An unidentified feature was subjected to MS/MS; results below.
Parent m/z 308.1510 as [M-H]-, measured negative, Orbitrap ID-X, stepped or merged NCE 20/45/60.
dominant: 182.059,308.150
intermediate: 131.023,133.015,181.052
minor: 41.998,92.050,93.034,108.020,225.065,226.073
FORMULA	C17H19N5O
SMILES	c1ccc(Oc2nc(NC3CCCCC3)c3[nH]cnc3n2)cc1
